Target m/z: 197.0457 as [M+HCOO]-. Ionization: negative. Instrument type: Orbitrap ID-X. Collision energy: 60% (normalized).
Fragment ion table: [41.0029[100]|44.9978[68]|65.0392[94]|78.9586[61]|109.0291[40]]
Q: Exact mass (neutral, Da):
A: 152.0473
Q: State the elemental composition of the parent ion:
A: C9H9O5-
Q: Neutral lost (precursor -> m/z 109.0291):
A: C3H4O3
Q: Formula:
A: C8H8O3
Q: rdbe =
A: 5
Q: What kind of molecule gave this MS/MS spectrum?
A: Organic oxygen compounds > Organooxygen compounds > Carbonyl compounds
Q: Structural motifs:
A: ketone; phenol; benzene ring
Q: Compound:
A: 3',5'-Dihydroxyacetophenone
Q: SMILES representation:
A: CC(=O)c1cc(O)cc(O)c1
